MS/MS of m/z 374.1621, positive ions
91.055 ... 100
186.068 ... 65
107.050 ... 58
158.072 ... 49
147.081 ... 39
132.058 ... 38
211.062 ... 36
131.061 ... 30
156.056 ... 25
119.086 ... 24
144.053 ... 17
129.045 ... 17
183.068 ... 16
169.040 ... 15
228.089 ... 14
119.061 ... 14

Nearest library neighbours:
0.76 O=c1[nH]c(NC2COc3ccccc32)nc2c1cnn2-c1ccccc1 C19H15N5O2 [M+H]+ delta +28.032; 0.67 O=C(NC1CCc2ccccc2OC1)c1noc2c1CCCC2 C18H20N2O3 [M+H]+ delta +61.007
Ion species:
[M+H]+
Top-ranked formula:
C21H19N5O2
Label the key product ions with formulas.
211.062 C11H7N4O+, 147.081 C10H11O+, 119.086 C9H11+, 107.050 C7H7O+, 91.055 C7H7+
Substructure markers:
91.055 = benzyl/tropylium
What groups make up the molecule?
benzene ring, pyrazole, pyrimidine
In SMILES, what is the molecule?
O=c1[nH]c(NC2CCCOc3ccccc32)nc2c1cnn2-c1ccccc1
Instrument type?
Bruker timsTOF Pro 2
Which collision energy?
60 eV
Collision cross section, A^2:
192.7
